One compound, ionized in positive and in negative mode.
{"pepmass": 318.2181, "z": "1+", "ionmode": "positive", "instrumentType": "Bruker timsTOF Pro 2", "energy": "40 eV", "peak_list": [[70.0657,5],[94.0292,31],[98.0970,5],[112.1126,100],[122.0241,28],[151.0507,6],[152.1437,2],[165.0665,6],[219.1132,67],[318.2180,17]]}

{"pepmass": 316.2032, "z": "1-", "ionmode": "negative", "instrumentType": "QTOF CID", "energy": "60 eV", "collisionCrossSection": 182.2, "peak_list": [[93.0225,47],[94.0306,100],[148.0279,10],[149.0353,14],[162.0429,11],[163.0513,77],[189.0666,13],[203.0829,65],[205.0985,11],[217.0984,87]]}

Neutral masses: 317.2108 from 318.2181 as [M+H]+, 317.2105 from 316.2032 as [M-H]-.
Q: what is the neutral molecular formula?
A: C18H27N3O2
Q: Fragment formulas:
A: from the [M+H]+ precursor, 219.1132 C12H15N2O2+, 151.0507 C7H7N2O2+, 122.0241 C6H4NO2+, 112.1126 C7H14N+, 94.0292 C5H4NO+
Q: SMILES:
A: CC1CCN(CC2CCCN(C(=O)c3cc(O)ccn3)C2)CC1
